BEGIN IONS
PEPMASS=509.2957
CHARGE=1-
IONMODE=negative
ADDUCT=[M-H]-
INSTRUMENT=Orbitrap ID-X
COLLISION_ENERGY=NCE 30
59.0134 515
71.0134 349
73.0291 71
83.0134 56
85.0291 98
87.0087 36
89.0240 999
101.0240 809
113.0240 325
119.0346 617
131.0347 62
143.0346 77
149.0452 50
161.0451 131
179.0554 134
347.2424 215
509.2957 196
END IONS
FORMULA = C24H46O11
CLASS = Lipids and lipid-like molecules > Fatty Acyls > Fatty acyl glycosides
SMILES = CCCCCCCCCCCCOC1OC(CO)C(OC2OC(CO)C(O)C(O)C2O)C(O)C1O
